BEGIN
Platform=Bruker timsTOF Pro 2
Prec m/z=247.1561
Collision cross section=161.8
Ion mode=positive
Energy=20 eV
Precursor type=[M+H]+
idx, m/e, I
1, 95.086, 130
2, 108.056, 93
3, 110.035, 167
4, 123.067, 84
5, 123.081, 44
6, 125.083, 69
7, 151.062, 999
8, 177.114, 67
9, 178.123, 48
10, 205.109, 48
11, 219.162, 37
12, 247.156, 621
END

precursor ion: C13H19N4O+
fragments: 151.062 C6H7N4O+; 125.083 C5H9N4+; 123.067 C5H7N4+; 108.056 C5H6N3+; 95.086 C7H11+
formula: C13H18N4O
rdbe: 7
groups: amide
smiles: O=C(C(C1CC1)C1CC1)N1CCn2ncnc2C1
name: 2,2-dicyclopropyl-1-{5H,6H,7H,8H-[1,2,4]triazolo[1,5-a]pyrazin-7-yl}ethan-1-one
